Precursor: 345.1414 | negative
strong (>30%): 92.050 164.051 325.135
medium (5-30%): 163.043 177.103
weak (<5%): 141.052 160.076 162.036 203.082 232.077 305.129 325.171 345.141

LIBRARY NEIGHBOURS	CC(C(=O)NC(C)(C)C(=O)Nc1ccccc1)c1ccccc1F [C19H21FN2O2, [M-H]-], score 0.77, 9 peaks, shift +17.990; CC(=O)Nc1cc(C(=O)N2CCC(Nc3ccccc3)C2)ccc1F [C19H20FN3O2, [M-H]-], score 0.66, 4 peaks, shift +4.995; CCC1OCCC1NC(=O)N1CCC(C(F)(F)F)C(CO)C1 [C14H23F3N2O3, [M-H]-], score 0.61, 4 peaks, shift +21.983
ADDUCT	[M-H]-
FORMULA	C19H20F2N2O2
SMILES	CC(C(=O)NC(C)(C)C(=O)Nc1ccccc1)c1c(F)cccc1F
INSTRUMENT	Orbitrap ID-X
COLLISION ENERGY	20% (normalized)
